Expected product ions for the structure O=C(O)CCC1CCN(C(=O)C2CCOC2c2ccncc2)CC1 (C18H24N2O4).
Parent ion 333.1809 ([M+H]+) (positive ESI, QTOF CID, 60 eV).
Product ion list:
79.0435  16 | 80.0499  24 | 92.0502  8 | 103.0549  8 | 104.0508  8 | 120.0451  22 | 120.0815  23 | 130.0659  10 | 133.0527  13 | 146.0610  18 | 148.0399  57 | 148.0765  100
